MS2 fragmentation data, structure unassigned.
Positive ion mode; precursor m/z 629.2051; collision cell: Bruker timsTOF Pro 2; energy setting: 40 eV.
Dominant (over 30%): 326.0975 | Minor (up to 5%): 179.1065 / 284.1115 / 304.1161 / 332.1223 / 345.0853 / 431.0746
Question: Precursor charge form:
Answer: [2M+Na]+
Question: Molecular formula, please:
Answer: C14H16F3NO3
Question: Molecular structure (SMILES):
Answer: C=CCN(CC(F)(F)F)C(=O)c1cc(OC)cc(OC)c1
